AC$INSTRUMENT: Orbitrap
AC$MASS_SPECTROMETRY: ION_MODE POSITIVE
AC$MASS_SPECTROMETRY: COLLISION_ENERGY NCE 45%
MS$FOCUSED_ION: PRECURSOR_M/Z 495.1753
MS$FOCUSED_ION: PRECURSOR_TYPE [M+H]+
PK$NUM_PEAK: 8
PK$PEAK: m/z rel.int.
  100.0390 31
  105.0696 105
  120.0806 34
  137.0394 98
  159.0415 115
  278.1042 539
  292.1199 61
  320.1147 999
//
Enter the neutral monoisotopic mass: 494.1678. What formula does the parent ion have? C25H22F3N6O2+. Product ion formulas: 320.1147 C17H14N5O2+, 278.1042 C15H12N5O+, 159.0415 C8H6F3+, 120.0806 C8H10N+. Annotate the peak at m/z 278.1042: C15H12N5O+. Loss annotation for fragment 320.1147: C8H8F3N. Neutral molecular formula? C25H21F3N6O2. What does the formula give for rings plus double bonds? 17. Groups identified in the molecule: amide; methoxy; benzene ring; pyrazole; trifluoromethyl. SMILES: COc1ccc(-c2cc3c4nnc(CCC(=O)NCc5ccccc5C(F)(F)F)n4ccn3n2)cc1.
